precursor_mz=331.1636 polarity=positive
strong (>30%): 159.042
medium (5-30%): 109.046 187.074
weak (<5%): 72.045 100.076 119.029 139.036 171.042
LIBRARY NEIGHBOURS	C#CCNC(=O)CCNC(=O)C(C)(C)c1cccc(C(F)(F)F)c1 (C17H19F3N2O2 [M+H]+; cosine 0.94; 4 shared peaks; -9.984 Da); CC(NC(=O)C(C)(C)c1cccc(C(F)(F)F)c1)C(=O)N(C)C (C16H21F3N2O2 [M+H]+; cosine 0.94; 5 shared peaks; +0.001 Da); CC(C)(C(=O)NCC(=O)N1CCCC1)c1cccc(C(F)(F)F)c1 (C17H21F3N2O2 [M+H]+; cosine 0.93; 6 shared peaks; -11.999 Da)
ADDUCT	[M+H]+
NEUTRAL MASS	330.1555
FORMULA	C16H21F3N2O2
RDBE	6
GROUPS	amide; benzene ring; trifluoromethyl
SMILES	CN(C)C(=O)CCNC(=O)C(C)(C)c1cccc(C(F)(F)F)c1
INSTRUMENT	Bruker timsTOF Pro 2
COLLISION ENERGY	60 eV
CCS	175.1
